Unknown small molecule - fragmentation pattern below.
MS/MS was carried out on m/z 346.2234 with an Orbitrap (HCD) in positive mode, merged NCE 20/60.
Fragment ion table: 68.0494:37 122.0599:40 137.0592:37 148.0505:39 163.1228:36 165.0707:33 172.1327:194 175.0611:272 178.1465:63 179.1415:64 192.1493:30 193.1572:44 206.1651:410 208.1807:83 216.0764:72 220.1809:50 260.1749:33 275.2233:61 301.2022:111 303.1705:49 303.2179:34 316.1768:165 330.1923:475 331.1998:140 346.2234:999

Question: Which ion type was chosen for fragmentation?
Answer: [M+H]+
Question: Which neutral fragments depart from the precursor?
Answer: CH3 (a methyl radical) to 331.1998, CH3NO (formamide (or NH3 + CO)) to 301.2022
Question: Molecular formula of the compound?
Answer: C18H27N5O2
Question: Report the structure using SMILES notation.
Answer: N1C(=O)NC(=O)C12CCCN(c1cc(C(C)(C)C)nc(C(C)C)n1)C2
